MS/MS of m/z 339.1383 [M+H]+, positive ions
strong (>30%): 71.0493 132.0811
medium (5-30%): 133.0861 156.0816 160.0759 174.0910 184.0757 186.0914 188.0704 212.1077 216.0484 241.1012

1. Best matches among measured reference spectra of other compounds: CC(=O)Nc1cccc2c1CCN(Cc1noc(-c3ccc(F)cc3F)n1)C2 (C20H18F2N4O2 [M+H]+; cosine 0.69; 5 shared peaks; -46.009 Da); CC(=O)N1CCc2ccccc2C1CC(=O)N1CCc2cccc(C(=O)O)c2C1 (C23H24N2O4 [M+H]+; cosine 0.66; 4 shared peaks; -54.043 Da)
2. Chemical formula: C16H22N2O4S
3. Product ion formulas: 216.0484 C12H10NOS+, 212.1077 C14H14NO+, 186.0914 C12H12NO+, 132.0811 C9H10N+, 71.0493 C4H7O+
4. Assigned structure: CN(C)S(=O)(=O)c1ccc2c(c1)N(C(=O)C1CCCO1)CCC2
5. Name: N,N-dimethyl-1-(oxolane-2-carbonyl)-1,2,3,4-tetrahydroquinoline-7-sulfonamide
6. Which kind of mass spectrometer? Bruker timsTOF Pro 2
7. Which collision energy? 40 eV
8. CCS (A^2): 177.1
